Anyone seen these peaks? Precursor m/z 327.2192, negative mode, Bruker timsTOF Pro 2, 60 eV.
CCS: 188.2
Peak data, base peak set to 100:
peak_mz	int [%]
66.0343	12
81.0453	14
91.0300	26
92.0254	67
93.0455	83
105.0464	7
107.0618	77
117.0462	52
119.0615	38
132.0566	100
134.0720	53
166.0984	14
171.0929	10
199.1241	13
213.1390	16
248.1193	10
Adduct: [M-H]-
Fragments: 132.0566 C7H6N3-; 107.0618 C6H7N2-; 93.0455 C5H5N2-
Formula: C19H28N4O
Rdbe: 8
Groups: methoxy; tertiary amine; pyridine; pyrrolidine; imidazole
Smiles: C1(OC)CC(c2ncc[nH]2)N(Cc2ccc(C(C)C)nc2CC)C1
